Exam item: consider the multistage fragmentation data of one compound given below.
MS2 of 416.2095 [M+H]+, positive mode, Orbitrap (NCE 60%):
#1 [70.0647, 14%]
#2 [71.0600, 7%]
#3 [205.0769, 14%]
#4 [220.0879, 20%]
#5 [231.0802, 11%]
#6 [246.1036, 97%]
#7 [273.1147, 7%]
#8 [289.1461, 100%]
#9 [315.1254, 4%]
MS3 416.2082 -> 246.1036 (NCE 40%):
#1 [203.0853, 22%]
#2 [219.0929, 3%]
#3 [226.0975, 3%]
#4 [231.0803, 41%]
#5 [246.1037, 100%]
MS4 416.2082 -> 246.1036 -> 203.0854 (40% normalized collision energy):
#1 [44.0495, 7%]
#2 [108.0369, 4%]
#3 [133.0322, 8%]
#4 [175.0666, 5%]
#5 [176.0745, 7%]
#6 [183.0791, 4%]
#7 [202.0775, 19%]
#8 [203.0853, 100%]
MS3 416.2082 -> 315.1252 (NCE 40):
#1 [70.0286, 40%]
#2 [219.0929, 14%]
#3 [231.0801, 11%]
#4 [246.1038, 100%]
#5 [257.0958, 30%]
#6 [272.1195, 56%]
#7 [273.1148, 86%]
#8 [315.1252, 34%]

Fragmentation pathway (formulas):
C21H27FN5O3+ -(C8H14N2O2)-> C13H13FN3O+ -(C2H3O)-> C11H10FN3+
C21H27FN5O3+ -(C5H11NO)-> C16H16FN4O2+
- From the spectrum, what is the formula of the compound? C21H26FN5O3
- Propose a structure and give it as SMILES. COc1ccc(-c2ncnc(N3CCN(C(=O)NC4CCOCC4)CC3)c2F)cc1
